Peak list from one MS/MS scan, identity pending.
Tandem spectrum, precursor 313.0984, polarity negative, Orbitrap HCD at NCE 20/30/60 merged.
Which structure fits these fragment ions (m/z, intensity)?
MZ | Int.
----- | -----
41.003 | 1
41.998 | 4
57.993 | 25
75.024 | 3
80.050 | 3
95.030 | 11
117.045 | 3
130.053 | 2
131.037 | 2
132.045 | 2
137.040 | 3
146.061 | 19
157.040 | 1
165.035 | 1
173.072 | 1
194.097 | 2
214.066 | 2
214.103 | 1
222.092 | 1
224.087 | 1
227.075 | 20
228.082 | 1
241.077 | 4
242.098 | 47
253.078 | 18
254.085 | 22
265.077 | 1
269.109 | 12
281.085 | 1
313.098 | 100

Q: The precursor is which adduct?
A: [M-H]-
Q: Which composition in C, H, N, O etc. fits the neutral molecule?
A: C17H15FN2O3
Q: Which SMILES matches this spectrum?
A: Cn1cc(C=CC(=O)c2cccc(F)c2)cc1C=CC(=O)NO
